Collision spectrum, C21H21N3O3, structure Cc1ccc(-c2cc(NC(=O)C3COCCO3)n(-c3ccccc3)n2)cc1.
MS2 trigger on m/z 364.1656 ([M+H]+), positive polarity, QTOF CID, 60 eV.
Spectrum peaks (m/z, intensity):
Tall, over 30% at m/z 91.0551; 106.0664; 116.0514; 118.0659; 119.0617; 130.0662; 209.1078; 218.0858; 233.1077; 250.1348; 276.1139.
CCS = 193.1
